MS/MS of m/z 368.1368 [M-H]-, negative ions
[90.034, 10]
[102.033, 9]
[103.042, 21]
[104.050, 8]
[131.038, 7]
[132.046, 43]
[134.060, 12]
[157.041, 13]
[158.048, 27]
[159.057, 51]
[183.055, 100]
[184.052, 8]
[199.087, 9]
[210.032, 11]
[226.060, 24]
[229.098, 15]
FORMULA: C18H19N5O4
FRAGMENTS: 229.098 C13H13N2O2-, 199.087 C12H11N2O-, 183.055 C11H7N2O-, 159.057 C9H7N2O-, 157.041 C9H5N2O-
SMILES: CC(C)c1noc2nc(C3CC3)cc(C(=O)Nc3cnn(CC(=O)O)c3)c12
NAME: 2-{4-[6-cyclopropyl-3-(propan-2-yl)-[1,2]oxazolo[5,4-b]pyridine-4-amido]-1H-pyrazol-1-yl}acetic acid
INSTRUMENT: Bruker timsTOF Pro 2
COLLISION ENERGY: 60 eV
CCS: 204.2
